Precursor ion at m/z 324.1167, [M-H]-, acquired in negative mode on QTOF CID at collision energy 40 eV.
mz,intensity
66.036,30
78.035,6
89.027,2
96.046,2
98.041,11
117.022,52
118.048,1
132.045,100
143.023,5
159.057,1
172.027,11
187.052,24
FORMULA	C15H17F2N3O3
PRECURSOR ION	C15H16F2N3O3-
FRAGMENTS	187.052 C10H7N2O2-, 172.027 C9H4N2O2-, 143.023 C8H3N2O-, 132.045 C8H6NO-, 117.022 C7H3NO-, 98.041 C5H5FN-
SMILES	COc1cc(CNC(=O)N2CC(F)(F)CC2CO)ccc1C#N
